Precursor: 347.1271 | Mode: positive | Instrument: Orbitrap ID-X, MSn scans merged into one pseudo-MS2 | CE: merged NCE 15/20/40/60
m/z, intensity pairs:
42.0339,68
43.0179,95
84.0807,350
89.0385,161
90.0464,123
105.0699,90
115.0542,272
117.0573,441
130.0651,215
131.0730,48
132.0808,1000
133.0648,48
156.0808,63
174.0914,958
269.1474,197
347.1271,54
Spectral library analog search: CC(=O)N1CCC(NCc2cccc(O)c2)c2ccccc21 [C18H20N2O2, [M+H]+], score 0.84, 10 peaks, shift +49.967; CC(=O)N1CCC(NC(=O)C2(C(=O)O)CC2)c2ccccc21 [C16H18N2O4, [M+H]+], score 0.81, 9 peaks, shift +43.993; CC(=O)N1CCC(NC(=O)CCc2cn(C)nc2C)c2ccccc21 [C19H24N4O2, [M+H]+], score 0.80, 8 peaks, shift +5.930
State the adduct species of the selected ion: [M+H]+
Mass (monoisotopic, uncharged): 346.1197
Q: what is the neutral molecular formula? C17H19ClN4O2
Fragment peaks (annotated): 174.0914 C11H12NO+, 132.0808 C9H10N+, 130.0651 C9H8N+, 117.0573 C8H7N+, 115.0542 C9H7+, 90.0464 C7H6+, 89.0385 C7H5+, 84.0807 C5H10N+
Inferred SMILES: C(CC(=O)NC1CCN(C(C)=O)c2ccccc21)n1cc(Cl)cn1
